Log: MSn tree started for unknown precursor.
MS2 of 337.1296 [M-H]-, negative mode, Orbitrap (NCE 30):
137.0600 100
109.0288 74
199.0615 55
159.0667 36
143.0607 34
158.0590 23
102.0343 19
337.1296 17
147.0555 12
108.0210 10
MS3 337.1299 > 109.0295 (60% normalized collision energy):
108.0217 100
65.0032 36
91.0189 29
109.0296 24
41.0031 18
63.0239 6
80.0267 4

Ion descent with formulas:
C18H17N4O3- -(C12H12N4O)-> C6H5O2-
Formula	C18H18N4O3
Smiles	CCOc1ccccc1OCC(=O)NN=C1N=C(N)c2ccccc21
